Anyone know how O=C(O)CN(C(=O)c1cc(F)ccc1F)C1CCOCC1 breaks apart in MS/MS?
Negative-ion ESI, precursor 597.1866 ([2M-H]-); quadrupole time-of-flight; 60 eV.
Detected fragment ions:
93.0143   6, 113.0212   100, 149.0253   20, 149.0286   12, 174.0602   7, 298.0891   8
